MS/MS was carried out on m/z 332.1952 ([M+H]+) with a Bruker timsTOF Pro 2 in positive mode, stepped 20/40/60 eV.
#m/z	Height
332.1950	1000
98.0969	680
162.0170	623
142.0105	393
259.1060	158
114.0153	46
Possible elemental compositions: C11H22FN9O2 (-0.4 ppm), C13H25F4N3O2 (-1.1 ppm), C12H26N7O2P (-1.9 ppm), C16H24F3N3O (+2.3 ppm), C14H21N9O (+3.1 ppm); 23 CHNOPSFCl formulas within 10 ppm. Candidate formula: C16H24F3N3O. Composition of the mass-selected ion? C16H25F3N3O+. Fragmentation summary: 259.1060 C12H14F3N2O+, 162.0170 C6H3F3NO+, 142.0105 C6H2F2NO+, 114.0153 C5H2F2N+, 98.0969 C6H12N+. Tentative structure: CC(C)N(C)CC1CCN(C(=O)c2c[nH]c(C(F)(F)F)c2)CC1. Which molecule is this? methyl(propan-2-yl)({1-[5-(trifluoromethyl)-1H-pyrrole-3-carbonyl]piperidin-4-yl}methyl)amine.
